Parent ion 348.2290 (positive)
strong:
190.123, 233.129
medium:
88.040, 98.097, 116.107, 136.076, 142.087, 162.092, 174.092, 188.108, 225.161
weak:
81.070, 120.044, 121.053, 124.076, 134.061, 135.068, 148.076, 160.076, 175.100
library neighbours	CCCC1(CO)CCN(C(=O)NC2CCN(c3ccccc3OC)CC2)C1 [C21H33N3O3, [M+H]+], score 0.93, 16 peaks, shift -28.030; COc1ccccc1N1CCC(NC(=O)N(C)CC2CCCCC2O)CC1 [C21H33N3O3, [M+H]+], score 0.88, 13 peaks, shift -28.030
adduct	[M+H]+
candidate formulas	C16H30FN3O4 (-0.9 ppm), C19H29N3O3 (+2.4 ppm), C13H30N7O2P (+5.4 ppm), C14H29F4N3O2 (+6.1 ppm); 19 CHNOPSFCl formulas within 10 ppm
formula	C19H29N3O3
precursor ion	C19H30N3O3+
smiles	C(=O)(NC1CCN(c2ccccc2OC)CC1)N1CCCC(CO)C1
instrument	Bruker timsTOF Pro 2
collision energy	40 eV
ccs	184.7
